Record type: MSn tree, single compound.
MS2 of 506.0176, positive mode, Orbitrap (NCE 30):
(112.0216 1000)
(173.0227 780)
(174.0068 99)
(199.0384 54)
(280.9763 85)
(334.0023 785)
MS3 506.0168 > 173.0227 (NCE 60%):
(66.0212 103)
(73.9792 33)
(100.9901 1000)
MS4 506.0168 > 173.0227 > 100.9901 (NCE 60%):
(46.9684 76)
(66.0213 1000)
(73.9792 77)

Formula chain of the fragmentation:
C17H13Cl2F3N7O2S+ -(C12H7ClF3N3OS)-> C5H6ClN4O+
Which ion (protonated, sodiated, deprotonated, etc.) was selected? [M+H]+. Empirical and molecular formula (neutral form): C17H12Cl2F3N7O2S. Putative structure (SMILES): CC(NC(=O)c1ncnc(N)c1Cl)c1ncc(C(=O)Nc2cc(C(F)(F)F)c(Cl)cn2)s1.
